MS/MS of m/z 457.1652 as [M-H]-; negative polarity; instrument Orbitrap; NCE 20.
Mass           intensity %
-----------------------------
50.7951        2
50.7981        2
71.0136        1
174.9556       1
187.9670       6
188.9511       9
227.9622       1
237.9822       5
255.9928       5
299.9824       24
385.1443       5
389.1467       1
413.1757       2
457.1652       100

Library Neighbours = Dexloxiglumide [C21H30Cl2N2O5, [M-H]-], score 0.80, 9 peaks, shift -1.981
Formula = C22H32Cl2N2O4
Class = Amino acids, peptides, and analogues
Smiles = CCCCCN(CCCCC)C(=O)C(CCC(=O)O)NC(=O)c1ccc(Cl)c(Cl)c1
Name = Lorglumide
